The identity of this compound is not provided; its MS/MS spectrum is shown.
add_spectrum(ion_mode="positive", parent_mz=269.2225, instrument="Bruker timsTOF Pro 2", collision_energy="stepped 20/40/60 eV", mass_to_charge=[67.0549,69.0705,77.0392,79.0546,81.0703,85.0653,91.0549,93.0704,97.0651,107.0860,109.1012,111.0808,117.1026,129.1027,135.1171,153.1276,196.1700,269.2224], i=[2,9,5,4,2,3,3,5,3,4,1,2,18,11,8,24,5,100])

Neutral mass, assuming [M+H]+: 269.2225 - 1.0073 = 268.2152 Da.
Q: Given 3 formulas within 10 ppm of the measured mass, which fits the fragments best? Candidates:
C15H28N2O2 +0.5 ppm, 93%
C8H25FN8O +6.3 ppm, 23%
C13H27F3N2 +9.7 ppm, 0%
Of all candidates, C15H28N2O2 explains the product ions best (+0.5 ppm, RDBE 3).
Formulas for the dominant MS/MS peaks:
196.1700 C12H22NO+, loss of C3H7NO
153.1276 C10H17O+, loss of C5H12N2O
135.1171 C10H15+, loss of C5H14N2O2
129.1027 C6H13N2O+, loss of C9H16O
117.1026 C5H13N2O+, loss of C10H16O
93.0704 C7H9+, loss of C8H20N2O2
79.0546 C6H7+, loss of C9H22N2O2
77.0392 C6H5+, loss of C9H24N2O2
69.0705 C5H9+, loss of C10H20N2O2
Candidate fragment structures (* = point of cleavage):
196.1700 *CN(C)CC1(C2CCCCO2)CCC1
153.1276 *CC1(C2CCCCO2)CCC1
129.1027 *CN(C)CC(=O)NCC
117.1026 *N(C)CC(=O)NCC
Answer: C15H28N2O2, CCNC(=O)CN(C)CC1(C2CCCCO2)CCC1
